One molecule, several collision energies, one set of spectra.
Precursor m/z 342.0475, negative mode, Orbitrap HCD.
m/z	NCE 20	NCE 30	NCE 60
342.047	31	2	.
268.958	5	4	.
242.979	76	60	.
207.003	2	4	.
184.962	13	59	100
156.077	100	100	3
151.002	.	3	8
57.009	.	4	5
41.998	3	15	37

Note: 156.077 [C6H10N3O2-] is the top peak at low CE, replaced by 184.962 [C8H3ClFS-] once the energy is high.
ADDUCT: [M-H]-
FRAGMENTS: 184.962 C8H3ClFS-; 156.077 C6H10N3O2-; 41.998 CNO-
FORMULA: C14H15ClFN3O2S
SMILES: CCCCNC(=O)NNC(=O)c1sc2cc(F)ccc2c1Cl
